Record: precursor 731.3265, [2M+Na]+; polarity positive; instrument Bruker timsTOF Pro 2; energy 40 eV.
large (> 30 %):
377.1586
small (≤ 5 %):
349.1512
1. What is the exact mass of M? 354.1692
2. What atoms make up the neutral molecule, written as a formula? C19H22N4O3
3. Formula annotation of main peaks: 377.1586 C19H22N4NaO3+
